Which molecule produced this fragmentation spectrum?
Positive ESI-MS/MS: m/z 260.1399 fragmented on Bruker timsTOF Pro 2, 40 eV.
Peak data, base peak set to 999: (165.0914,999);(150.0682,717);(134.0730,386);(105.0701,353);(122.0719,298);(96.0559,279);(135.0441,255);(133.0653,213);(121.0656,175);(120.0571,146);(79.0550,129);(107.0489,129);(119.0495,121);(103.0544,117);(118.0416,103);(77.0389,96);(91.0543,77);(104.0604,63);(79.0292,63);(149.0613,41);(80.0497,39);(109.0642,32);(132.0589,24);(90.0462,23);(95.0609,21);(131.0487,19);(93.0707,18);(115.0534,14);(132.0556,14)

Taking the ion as [M+H]+, the neutral mass is 260.1399 - 1.0073 = 259.1326 Da.
Considering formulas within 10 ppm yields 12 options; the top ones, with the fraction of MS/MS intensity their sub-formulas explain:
C7H17N9S -0.5 ppm, 86%
C14H17N3O2 +2.1 ppm, 100%
C9H18ClN7 +5.4 ppm, 96%
C7H14FN9O +8.1 ppm, 99%
Parsimony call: C14H17N3O2 (+2.1 ppm, RDBE 8) beats C7H14FN9O, which covers the fragments equally but needs more heteroatom kinds.
Key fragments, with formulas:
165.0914 C10H13O2+, loss of C4H5N3
135.0441 C8H7O2+, loss of C6H11N3
122.0719 C6H8N3+, loss of C8H10O2
105.0701 C8H9+, loss of C6H9N3O2
96.0559 C4H6N3+, loss of C10H12O2
Bond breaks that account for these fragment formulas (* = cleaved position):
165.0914 *C(C)c1ccc(OC)c(OC)c1
135.0441 *c1ccc(OC)c(OC)c1
122.0719 *C(C)Nc1ncccn1
96.0559 *Nc1ncccn1
In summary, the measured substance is COc1ccc(C(C)Nc2ncccn2)cc1OC, of composition C14H17N3O2.
